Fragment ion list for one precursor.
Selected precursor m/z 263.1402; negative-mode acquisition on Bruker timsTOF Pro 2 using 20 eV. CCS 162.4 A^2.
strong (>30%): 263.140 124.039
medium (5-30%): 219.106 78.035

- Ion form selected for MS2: [M-H]-
- Elemental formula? C14H20N2O3
- Name: 4-(3-methyl-1H-pyrrole-2-carbonyl)-1,8-dioxa-4-azaspiro[5.5]undecane
- Annotated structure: Cc1cc[nH]c1C(=O)N1CCOC2(CCCOC2)C1
